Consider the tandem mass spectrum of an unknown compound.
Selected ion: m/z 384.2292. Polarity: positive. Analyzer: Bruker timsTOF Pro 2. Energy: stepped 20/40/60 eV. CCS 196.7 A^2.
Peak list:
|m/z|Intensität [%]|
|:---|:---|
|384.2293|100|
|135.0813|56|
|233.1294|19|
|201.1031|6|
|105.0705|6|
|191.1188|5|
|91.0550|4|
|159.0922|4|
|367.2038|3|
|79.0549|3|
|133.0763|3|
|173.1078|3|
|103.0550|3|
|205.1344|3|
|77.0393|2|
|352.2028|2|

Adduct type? [M+H]+. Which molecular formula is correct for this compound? C22H29N3O3. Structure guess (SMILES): O=C(NCc1cc(C)cc(OC)c1)C1C2CCC1(c1ccnn1CCOC)C2.
